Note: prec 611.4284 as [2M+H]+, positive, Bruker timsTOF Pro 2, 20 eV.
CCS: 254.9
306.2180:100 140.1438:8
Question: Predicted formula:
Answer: C17H27N3O2
Question: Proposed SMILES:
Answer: Cc1noc(C)c1CCNC(=O)NC1CC1C1CCCCC1
